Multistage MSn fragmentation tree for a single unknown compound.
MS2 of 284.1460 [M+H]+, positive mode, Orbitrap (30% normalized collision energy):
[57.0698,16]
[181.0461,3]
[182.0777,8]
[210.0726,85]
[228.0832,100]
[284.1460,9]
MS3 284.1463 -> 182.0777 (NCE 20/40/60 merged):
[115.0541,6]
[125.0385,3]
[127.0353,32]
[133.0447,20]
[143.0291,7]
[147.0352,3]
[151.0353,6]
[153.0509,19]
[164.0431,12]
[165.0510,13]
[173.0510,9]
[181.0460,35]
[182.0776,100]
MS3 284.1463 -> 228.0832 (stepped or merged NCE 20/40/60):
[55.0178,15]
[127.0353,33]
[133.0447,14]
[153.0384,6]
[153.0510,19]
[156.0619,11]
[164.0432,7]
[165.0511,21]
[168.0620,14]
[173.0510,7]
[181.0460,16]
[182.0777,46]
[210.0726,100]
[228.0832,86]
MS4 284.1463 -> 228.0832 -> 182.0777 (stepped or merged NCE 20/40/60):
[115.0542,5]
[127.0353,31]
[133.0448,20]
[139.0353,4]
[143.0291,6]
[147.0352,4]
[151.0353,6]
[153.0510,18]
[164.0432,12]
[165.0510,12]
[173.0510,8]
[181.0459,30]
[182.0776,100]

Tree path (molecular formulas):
C15H20F2NO2+ -(C5H10O2)-> C10H10F2N+
C15H20F2NO2+ -(C4H8)-> C11H12F2NO2+ -(CH2O2)-> C10H10F2N+
Formula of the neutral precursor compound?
C15H19F2NO2
Canonical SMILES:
CC(C)(C)N1CC(C(=O)O)C(c2ccc(F)cc2F)C1
